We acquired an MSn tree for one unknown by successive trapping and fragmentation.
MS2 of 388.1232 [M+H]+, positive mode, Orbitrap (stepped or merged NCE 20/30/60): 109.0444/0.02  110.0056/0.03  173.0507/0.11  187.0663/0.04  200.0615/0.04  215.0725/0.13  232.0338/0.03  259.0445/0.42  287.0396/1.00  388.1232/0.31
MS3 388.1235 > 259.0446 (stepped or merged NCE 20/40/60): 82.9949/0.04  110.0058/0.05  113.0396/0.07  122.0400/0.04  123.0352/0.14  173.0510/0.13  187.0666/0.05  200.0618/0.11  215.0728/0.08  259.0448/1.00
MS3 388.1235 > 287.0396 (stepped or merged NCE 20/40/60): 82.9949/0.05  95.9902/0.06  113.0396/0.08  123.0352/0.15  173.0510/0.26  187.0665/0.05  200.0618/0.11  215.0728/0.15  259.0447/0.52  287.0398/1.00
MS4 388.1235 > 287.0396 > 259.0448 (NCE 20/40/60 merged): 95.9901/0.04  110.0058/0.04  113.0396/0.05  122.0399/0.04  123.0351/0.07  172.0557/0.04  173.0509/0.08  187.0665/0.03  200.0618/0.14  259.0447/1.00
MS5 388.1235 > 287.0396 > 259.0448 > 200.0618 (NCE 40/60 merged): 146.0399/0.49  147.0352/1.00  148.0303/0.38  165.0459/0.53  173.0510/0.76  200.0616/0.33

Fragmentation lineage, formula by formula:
C18H19FN5O2S+ -(C6H11NO2)-> C12H8FN4S+
C18H19FN5O2S+ -(C5H11NO)-> C13H8FN4OS+ -(CO)-> C12H8FN4S+ -(CHNS)-> C11H7FN3+
- Composition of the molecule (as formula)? C18H18FN5O2S
- Elucidated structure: O1CCCC1CNC(=O)CSc1nnc2ccc(-c3ccc(F)cc3)nn12
